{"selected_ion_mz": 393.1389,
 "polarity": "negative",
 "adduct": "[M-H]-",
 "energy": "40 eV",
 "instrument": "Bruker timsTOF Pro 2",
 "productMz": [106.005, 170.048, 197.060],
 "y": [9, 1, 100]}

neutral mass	394.1463
formula	C21H22N4O2S
precursor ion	C21H21N4O2S-
smiles	Cc1ccc(-c2nc(C#N)c(NCC(c3cccs3)N3CCOCC3)o2)cc1
